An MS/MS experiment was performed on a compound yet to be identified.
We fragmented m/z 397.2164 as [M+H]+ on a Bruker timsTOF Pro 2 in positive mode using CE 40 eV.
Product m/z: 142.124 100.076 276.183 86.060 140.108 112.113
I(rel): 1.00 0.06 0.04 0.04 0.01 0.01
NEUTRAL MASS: 396.2083
PRECURSOR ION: C20H33N2O4S+
FRAGMENTS: 276.183 C16H24N2O2+, 142.124 C8H16NO+, 100.076 C5H10NO+, 86.060 C4H8NO+
DIAGNOSTIC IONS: 100.076 = methylene-morpholinium
FORMULA: C20H32N2O4S
RDBE: 6
GROUPS: amide, sulfone, tertiary amine, benzene ring, morpholine
SMILES: c1ccc(CS(=O)(=O)C(C)(C)C)cc1NC(=O)C1COCCN1CCCC
